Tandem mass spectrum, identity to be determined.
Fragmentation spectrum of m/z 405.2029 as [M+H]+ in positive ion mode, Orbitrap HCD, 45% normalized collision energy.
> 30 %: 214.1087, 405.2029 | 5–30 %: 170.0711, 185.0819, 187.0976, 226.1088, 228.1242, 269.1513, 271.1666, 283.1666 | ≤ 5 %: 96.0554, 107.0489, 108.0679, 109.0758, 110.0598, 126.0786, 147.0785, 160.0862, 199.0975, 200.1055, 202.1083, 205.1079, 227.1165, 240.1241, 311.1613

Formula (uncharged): C22H24N6O2. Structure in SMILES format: Cc1ccnc(Nc2ccc(N3CCN(C(=O)COc4ccccc4)CC3)nn2)c1.
